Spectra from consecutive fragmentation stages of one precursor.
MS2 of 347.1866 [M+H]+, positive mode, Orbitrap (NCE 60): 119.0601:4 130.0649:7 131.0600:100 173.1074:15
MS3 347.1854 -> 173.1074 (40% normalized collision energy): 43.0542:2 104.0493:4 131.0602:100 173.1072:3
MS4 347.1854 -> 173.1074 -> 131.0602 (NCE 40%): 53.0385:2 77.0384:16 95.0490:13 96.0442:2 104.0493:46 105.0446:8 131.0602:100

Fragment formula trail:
C21H23N4O+ -(C10H10N2O)-> C11H13N2+ -(C3H6)-> C8H7N2+
- Formula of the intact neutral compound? C21H22N4O
- Structure, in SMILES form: CC(C)n1cnc2cc(CNC(=O)Cc3c[nH]c4ccccc34)ccc21
- Substance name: 2-(1H-INDOL-3-YL)-N-{[1-(PROPAN-2-YL)-1H-1,3-BENZODIAZOL-5-YL]METHYL}ACETAMIDE
